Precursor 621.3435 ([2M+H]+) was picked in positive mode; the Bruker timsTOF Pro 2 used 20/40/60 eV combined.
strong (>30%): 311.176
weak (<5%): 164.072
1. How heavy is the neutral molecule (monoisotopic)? 310.1681
2. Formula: C19H22N2O2
3. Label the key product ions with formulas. 311.176 C19H23N2O2+
4. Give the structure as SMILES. CC(C)c1cc(C(=O)N2CCC(c3ccccc3)C2)cc(O)n1
